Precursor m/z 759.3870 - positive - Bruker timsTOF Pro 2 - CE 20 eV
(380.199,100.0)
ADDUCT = [2M+H]+
NEUTRAL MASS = 379.1896
FORMULA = C22H25N3O3
FRAGMENTS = 380.199 C22H26N3O3+
